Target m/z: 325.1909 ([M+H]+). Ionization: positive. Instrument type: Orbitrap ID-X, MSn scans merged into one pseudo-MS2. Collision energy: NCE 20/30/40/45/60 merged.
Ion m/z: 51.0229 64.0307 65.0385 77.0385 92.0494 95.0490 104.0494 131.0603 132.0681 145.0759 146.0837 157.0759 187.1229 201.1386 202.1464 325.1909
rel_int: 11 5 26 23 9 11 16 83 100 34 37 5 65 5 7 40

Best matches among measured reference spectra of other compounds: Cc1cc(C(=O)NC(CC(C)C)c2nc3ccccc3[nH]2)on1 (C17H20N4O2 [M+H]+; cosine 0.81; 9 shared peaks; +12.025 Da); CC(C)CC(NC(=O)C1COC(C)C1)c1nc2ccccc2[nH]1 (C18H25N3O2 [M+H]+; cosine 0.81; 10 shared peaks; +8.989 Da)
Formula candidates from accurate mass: C20H24N2O2 (-0.5 ppm), C12H28N4O4S (+1.5 ppm), C13H24N8S (-2.6 ppm), C14H30Cl2N4 (-3.5 ppm), C13H21FN8O (+4.3 ppm); 13 CHNOPSFCl formulas within 5 ppm
Identify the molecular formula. C20H24N2O2
Which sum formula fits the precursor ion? C20H25N2O2+
Top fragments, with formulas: 187.1229 C12H15N2+, 132.0681 C8H8N2+, 131.0603 C8H7N2+
Any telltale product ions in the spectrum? 77.0385 = phenyl
What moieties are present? methoxy, benzene ring, imidazole
What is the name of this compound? 2-[(4-methoxyphenoxy)methyl]-1-(2-methylbutyl)-1H-benzimidazole
Deduced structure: CCC(C)Cn1c(COc2ccc(OC)cc2)nc2ccccc21
